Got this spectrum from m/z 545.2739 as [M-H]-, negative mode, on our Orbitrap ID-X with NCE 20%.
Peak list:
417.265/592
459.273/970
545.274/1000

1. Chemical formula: C30H42O9
2. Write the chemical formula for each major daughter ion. 459.273 C27H39O6-; 417.265 C25H37O5-
3. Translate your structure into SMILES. O=C1C=C(C2CC3OC34C2(C)CCC2C3(C)C(OC(C)=O)CC(OC(C)=O)C(C)(C)C3CC(O)C24C)C(O)O1
